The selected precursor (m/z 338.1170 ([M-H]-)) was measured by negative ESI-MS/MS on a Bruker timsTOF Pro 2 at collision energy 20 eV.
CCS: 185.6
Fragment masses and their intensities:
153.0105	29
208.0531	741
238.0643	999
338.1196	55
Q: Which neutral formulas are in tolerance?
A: C17H22ClNO4 (+1.6 ppm), C16H22NO5P (+2.1 ppm), C23H17NO2 (-4.9 ppm), C18H20F3NS (-7.6 ppm); 58 CHNOPSFCl formulas within 10 ppm
Q: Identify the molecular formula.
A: C17H22ClNO4
Q: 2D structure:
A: CC(NC(=O)CC1(O)CCOCC1)c1cc(Cl)cc2c1OCC2
